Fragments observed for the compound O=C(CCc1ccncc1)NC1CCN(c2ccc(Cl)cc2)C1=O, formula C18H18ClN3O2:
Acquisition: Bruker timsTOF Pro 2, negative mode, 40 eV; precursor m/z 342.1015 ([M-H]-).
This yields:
n|M/Z|intensity|Annotation
1|92.0513|100|C6H6N-
2|175.0893|63|
3|132.0811|49|C9H10N-
4|110.0247|37|C5H4NO2-
5|126.0117|35|C6H5ClN-
6|98.0245|22|C4H4NO2-
7|132.0456|17|C8H6NO-
8|104.0502|12|C7H6N-
